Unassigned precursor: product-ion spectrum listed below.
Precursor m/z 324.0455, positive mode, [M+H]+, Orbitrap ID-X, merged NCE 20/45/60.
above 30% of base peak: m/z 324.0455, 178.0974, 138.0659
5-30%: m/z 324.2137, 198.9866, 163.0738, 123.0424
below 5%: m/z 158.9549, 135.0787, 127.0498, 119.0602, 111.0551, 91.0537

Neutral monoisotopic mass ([M+H]+): 324.0455 - 1.0073 = 323.0382 Da
Allowing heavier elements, C12H14BrN5O fits at +0.2 ppm (RDBE 8).
Top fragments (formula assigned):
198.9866 C7H8BrN2+, loss of C5H7N3O
178.0974 C9H12N3O+, loss of C3H3BrN2
163.0738 C8H9N3O+, loss of C4H6BrN2
138.0659 C6H8N3O+, loss of C6H7BrN2
135.0787 C7H9N3+, loss of C5H6BrN2O
123.0424 C5H5N3O+, loss of C7H10BrN2
119.0602 C7H7N2+, loss of C5H8BrN3O
Which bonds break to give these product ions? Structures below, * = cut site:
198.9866 *CC(C*)Cn1cc(Br)cn1
178.0974 *CC1CN(c2ncc(OC)cn2)C1
163.0738 *C1CN(c2ncc(OC)cn2)C1
135.0787 *c1cnn(CC2CN(*)C2)c1
The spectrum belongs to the C12H14BrN5O compound n1cc(Br)cn1CC1CN(c2ncc(OC)cn2)C1.
